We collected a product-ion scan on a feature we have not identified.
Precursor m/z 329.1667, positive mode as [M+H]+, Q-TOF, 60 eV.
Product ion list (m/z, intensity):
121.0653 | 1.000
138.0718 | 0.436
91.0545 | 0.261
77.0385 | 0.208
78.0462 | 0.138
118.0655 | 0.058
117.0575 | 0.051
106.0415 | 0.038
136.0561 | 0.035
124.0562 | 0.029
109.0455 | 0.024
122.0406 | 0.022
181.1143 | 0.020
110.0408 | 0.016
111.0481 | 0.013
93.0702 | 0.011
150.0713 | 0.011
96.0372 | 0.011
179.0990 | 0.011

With [M+H]+ as the ion type, we get M = 329.1667 - 1.0073 = 328.1594.
The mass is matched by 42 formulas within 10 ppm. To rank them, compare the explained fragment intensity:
C16H22F2N2O3 -1.3 ppm, 100%
C19H21FN2O2 +2.2 ppm, 100%
C12H18F2N8O +6.9 ppm, 100%
C16H25FN2O2S -8.1 ppm, 100%
Candidates C19H21FN2O2 and C16H22F2N2O3 share identical fragment coverage; final call C19H21FN2O2 (+2.2 ppm, RDBE 10).
Product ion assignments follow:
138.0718 C8H9FN+, loss of C11H13NO2
121.0653 C8H9O+, loss of C11H13FN2O; methoxybenzyl
91.0545 C7H7+, loss of C12H15FN2O2; benzyl/tropylium
78.0462 C6H6+, loss of C13H16FN2O2
77.0385 C6H5+, loss of C13H17FN2O2; phenyl
Identified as COc1ccc(CC(=O)N2CCN(c3ccccc3F)CC2)cc1 (molecular formula C19H21FN2O2).
